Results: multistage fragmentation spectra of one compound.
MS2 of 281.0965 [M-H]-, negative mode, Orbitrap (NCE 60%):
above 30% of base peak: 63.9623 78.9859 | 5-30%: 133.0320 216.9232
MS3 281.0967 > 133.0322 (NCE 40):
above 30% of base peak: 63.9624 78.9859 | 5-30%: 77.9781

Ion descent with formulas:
C13H17N2O3S- -(C8H8N2O)-> C5H9O2S-
Question: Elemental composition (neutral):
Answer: C13H18N2O3S
Question: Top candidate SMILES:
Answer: C1CCC1(C(=O)NC(C)c1cccnc1)S(C)(=O)=O
